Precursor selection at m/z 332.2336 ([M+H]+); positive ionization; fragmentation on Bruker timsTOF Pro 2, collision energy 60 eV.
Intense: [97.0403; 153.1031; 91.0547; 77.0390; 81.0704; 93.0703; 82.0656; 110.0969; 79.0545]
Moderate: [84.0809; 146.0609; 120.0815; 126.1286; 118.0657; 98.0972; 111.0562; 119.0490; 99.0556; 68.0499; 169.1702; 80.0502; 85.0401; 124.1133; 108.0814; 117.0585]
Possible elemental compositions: C19H29N3O2 (+1.0 ppm), C9H27F2N9O2 (+2.3 ppm), C12H26FN9O (+5.7 ppm); 13 CHNOPSFCl formulas within 10 ppm. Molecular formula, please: C19H29N3O2. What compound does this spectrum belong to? N-{[2-(hydroxymethyl)phenyl]methyl}-9-(propan-2-yl)-3,9-diazabicyclo[4.2.1]nonane-3-carboxamide. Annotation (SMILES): C1CC2CN(C(=O)NCc3ccccc3CO)CCC1N2C(C)C.
